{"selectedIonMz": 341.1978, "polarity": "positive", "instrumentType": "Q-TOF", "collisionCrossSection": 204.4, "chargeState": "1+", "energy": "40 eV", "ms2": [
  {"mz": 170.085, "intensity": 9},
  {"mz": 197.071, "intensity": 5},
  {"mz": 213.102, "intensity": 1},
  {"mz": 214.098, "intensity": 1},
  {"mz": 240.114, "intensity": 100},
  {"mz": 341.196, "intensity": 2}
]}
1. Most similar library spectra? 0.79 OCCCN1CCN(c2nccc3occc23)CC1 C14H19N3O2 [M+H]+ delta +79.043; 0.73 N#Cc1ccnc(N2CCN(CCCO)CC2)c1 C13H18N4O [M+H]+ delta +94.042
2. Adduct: [M+H]+
3. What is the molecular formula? C19H24N4O2
4. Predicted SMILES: C(=O)(NC(C)CC)C(C)NC(=O)c1ccc(Nc2ccncc2)cc1
